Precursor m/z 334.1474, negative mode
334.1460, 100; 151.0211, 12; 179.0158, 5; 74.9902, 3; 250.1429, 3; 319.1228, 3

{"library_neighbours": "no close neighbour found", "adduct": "[M-H]-", "candidate_formulas": "C13H25F4NO2S (+1.4 ppm), C18H25NO3S (-2.5 ppm), C12H24F3NO6 (-2.7 ppm); 20 CHNOPSFCl formulas within 5 ppm", "formula": "C18H25NO3S", "precursor_ion": "C18H24NO3S-", "fragments": "179.0158 C9H7O2S-, 151.0211 C8H7OS-", "groups": "lactam; ketone; thiophene", "smiles": "CCCCC(CC)CN1C(=O)C(O)=C(C(C)=O)C1c1cccs1", "instrument": "Orbitrap ID-X", "collision_energy": "20% (normalized)"}
